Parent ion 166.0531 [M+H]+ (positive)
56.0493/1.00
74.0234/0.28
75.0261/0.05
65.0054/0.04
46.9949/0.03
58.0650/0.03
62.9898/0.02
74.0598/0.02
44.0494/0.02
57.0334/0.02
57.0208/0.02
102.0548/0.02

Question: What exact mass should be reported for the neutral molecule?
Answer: 165.0460
Question: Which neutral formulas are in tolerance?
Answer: C5H11NO3S (-0.9 ppm), C6H4FN5 (+4.5 ppm)
Question: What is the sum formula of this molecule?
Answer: C5H11NO3S
Question: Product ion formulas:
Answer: 75.0261 C3H7S+; 74.0234 C2H4NO2+; 65.0054 CH5OS+; 56.0493 C3H6N+; 46.9949 CH3S+
Question: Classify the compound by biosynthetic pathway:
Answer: Amino acids and Peptides; Small peptides; Aminoacids
Question: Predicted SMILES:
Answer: C[S+]([O-])CCC(N)C(=O)O
Question: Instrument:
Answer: Orbitrap ID-X
Question: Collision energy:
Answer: 60% (normalized)
